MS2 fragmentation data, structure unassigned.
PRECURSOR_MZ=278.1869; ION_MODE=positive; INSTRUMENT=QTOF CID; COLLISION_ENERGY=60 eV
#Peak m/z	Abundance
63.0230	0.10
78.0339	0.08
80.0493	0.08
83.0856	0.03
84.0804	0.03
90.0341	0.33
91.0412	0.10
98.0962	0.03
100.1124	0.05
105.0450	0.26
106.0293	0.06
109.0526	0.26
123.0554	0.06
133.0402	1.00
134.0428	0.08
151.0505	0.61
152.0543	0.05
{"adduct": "[M+H]+", "formula": "C15H23N3O2", "name": "N-[(2-ethoxypyridin-4-yl)methyl]-3-methylpiperidine-1-carboxamide", "smiles": "CCOc1cc(CNC(=O)N2CCCC(C)C2)ccn1"}
